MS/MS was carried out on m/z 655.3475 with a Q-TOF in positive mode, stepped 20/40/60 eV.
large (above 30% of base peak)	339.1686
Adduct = [2M+Na]+
Formula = C18H24N2O3
Fragments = 339.1686 C18H24N2NaO3+
Rdbe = 8
